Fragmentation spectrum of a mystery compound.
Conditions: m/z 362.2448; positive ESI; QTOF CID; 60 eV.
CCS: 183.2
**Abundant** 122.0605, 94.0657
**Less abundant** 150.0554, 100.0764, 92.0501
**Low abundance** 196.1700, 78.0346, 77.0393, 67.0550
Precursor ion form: [M+H]+. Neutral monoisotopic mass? 361.2365. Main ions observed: 150.0554 C8H8NO2+, 122.0605 C7H8NO+, 100.0764 C5H10NO+, 94.0657 C6H8N+, 92.0501 C6H6N+. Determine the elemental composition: C20H31N3O3. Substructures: amide; tertiary amine; pyridine; morpholine. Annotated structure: Cc1ccn(CC(=O)NCC2(CN3CCOCC3)CCCCC2)c(=O)c1.
